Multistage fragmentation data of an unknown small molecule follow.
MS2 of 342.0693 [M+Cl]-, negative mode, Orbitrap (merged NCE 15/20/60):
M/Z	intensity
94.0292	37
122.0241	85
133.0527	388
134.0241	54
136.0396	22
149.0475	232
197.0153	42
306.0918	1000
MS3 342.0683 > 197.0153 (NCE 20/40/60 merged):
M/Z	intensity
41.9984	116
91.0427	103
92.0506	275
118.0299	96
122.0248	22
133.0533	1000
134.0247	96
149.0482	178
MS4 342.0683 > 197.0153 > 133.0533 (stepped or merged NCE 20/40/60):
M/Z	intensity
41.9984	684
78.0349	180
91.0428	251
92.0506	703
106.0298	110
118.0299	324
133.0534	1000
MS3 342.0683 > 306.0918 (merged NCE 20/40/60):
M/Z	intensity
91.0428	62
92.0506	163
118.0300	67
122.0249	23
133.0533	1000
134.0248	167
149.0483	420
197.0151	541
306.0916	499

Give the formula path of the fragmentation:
C14H17ClN3O3S- -(ClH)-> C14H16N3O3S-
1. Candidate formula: C14H17N3O3S
2. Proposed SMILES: CCc1nc(C)cn1S(=O)(=O)c1ccc(NC(C)=O)cc1
